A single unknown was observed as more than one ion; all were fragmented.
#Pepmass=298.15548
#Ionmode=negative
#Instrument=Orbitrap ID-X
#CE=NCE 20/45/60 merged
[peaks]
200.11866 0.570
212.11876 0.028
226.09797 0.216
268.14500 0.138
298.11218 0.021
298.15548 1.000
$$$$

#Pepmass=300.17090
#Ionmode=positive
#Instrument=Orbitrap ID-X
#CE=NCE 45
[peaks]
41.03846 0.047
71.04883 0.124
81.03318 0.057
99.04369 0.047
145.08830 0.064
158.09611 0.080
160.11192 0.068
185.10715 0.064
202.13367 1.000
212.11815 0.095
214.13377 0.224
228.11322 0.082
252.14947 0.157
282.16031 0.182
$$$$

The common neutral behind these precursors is 299.1628 from 298.15548 as [M-H]-; 299.1636 from 300.17090 as [M+H]+.
FORMULA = C17H21N3O2
FRAGMENTS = from the [M+H]+ precursor, 282.16031 C17H20N3O+, 252.14947 C16H18N3+, 214.13377 C13H16N3+, 202.13367 C12H16N3+, 71.04883 C4H7O+
SMILES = Cc1cc(C)c(-c2cc(NC(=O)C3CCOC3)n[nH]2)cc1C
NAME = N-[3-(2,4,5-trimethylphenyl)-1H-pyrazol-5-yl]oxolane-3-carboxamide
